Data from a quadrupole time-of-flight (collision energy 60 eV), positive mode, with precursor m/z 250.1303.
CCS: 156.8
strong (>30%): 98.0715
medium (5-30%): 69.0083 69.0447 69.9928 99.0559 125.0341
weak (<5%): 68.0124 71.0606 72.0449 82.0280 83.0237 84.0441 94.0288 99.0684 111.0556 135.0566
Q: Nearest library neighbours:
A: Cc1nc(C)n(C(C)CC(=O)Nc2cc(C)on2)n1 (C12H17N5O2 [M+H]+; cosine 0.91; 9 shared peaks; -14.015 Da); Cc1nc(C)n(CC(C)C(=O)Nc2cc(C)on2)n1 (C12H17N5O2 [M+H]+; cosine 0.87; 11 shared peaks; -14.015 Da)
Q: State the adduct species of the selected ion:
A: [M+H]+
Q: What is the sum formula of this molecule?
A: C11H15N5O2
Q: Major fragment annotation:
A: 125.0341 C5H5N2O2+, 111.0556 C5H7N2O+, 99.0559 C4H7N2O+, 98.0715 C4H8N3+, 84.0441 C4H6NO+, 69.0447 C3H5N2+
Q: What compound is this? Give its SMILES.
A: Cc1nc(C)n(CCC(=O)Nc2cc(C)on2)n1
